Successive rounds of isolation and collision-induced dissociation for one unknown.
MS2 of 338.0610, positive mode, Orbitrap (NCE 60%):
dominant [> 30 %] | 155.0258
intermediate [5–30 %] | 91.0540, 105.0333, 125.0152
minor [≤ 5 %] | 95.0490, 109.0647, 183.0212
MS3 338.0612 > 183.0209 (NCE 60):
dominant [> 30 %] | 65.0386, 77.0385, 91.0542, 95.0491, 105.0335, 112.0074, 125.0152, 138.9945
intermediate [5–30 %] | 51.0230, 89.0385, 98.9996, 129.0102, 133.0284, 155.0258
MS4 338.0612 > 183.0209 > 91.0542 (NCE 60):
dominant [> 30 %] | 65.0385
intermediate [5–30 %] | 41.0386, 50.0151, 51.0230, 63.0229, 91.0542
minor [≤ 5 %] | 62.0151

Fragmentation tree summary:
C16H17ClNO3S+ -(C7H9NOS)-> C9H8ClO2+ -(C2HClO2)-> C7H7+
{"adduct": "[M+H]+", "formula": "C16H16ClNO3S", "class": "Carboxylic acids and derivatives / Amino acids, peptides, and analogues", "name": "clopidogrel thiolactone", "smiles": "COC(=O)C(c1ccccc1Cl)N1CCC2SC(=O)C=C2C1"}
